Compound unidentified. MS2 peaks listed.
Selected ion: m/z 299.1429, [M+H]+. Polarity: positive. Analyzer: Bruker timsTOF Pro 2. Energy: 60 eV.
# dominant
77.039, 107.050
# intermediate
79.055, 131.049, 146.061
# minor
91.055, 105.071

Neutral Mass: 298.1351
Fragments: 146.061 C9H8NO+, 131.049 C9H7O+, 107.050 C7H7O+, 91.055 C7H7+, 79.055 C6H7+, 77.039 C6H5+
Formula: C14H22N2O3S
Rdbe: 5
Groups: phenol, sulfonamide, benzene ring
Smiles: CCN(C)S(=O)(=O)N(Cc1cccc(O)c1)CC1CC1
